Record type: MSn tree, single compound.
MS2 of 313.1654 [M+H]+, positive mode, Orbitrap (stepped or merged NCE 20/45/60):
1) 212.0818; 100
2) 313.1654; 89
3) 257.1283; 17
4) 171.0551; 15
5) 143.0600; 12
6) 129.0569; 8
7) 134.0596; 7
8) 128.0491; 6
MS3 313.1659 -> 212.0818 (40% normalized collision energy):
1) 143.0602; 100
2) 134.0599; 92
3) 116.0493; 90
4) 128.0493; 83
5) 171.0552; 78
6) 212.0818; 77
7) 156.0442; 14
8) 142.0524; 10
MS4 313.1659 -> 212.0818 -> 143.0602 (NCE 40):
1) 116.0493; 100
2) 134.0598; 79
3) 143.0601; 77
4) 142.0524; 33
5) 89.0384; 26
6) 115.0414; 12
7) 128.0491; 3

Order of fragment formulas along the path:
C17H21N4O2+ -(C5H11NO)-> C12H10N3O+
Formula	C17H20N4O2
Smiles	c1cn(CC(=O)N(CC)CC)c2cc(-c3nnc(C)o3)ccc12
